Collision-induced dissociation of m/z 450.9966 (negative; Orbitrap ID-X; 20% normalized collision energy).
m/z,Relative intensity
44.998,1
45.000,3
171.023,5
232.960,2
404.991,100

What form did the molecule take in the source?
[M+HCOO]-
neutral_monoisotopic_mass:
405.9987
Based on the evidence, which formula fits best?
C17H15BrN2O3S
Determine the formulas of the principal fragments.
404.991 C17H14BrN2O3S-, 171.023 C6H7N2O2S-
Neutral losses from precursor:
CH2O2 (formic acid from the adduct) to 404.991
Structure, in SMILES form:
NS(=O)(=O)c1cccc(NC(=O)C2C3Cc4c(Br)cccc4C32)c1
